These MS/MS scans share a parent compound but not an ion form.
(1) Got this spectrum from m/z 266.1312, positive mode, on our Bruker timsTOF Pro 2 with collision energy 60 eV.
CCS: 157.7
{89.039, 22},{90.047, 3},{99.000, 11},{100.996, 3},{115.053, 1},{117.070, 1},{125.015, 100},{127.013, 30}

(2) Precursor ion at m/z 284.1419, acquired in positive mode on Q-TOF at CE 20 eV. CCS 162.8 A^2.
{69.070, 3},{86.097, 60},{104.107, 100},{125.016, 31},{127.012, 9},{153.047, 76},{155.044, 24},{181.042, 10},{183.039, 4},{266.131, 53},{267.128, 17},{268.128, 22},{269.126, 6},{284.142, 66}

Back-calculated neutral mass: 283.1345 from 266.1312 as [M+H-H2O]+; 283.1346 from 284.1419 as [M+H]+.
FORMULA: C15H22ClNO2
FRAGMENTS: from the [M+H-H2O]+ precursor, 125.015 C7H6Cl+; 90.047 C7H6+; 89.039 C7H5+
SMILES: CC(Cc1cccc(Cl)c1)C(=O)NCC(C)(C)CO
